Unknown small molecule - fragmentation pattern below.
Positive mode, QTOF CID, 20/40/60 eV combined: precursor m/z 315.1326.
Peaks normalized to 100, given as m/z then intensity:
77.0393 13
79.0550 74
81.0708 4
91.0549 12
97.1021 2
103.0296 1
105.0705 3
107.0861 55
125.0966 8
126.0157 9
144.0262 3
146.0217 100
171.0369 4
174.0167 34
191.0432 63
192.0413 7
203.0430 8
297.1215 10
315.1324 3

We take [M+H]+, so the intact neutral weighs 315.1326 - 1.0073 = 314.1253 Da.
Formula: C15H17F3N2O2, +3.5 ppm, RDBE 7 (one of 47 candidates at 10 ppm).
Candidate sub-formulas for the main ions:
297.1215 C15H16F3N2O+, loss of water (H2O)
191.0432 C7H6F3N2O+, loss of C8H12O
174.0167 C7H3F3NO+, loss of C8H15NO
146.0217 C6H3F3N+, loss of C9H15NO2
107.0861 C8H11+, loss of C7H7F3N2O2
Fragments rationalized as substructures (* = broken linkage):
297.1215 *C1CCN(C(=O)c2ncccc2C(F)(F)F)C12CCCC2
191.0432 *N(*)C(=O)c1ncccc1C(F)(F)F
174.0167 *C(=O)c1ncccc1C(F)(F)F
146.0217 *c1ncccc1C(F)(F)F
Compound: O=C(c1ncccc1C(F)(F)F)N1CCC(O)C12CCCC2; Formula: C15H17F3N2O2
